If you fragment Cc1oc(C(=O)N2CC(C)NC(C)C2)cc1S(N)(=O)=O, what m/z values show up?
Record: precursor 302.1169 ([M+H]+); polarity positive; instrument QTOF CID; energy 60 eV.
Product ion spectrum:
Product m/z  INTENSITY (%)  ion
68.998  7
79.018  22  C5H3O+
107.013  4  C6H3O2+
123.008  100
128.964  11  C4HO3S+
141.973  5
170.975  35  C6H3O4S+
188.002  39  C6H6NO4S+
